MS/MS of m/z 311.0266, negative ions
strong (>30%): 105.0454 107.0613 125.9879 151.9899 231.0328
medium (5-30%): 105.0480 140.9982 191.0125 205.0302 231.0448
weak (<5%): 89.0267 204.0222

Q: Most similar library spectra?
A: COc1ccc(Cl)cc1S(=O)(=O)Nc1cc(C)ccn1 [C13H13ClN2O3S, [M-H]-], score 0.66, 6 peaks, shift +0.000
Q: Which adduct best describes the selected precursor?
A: [M-H]-
Q: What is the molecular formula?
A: C13H13ClN2O3S
Q: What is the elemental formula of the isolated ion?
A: C13H12ClN2O3S-
Q: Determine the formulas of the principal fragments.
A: 125.9879 C6H3ClO-, 107.0613 C6H7N2-, 105.0454 C6H5N2-
Q: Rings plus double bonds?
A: 8
Q: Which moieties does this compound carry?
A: methoxy, sulfonamide, benzene ring, pyridine, aryl chloride
Q: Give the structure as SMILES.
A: COc1ccc(S(=O)(=O)Nc2cc(C)ccn2)cc1Cl
Q: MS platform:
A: Bruker timsTOF Pro 2
Q: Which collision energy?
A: 60 eV
Q: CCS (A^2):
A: 170.7
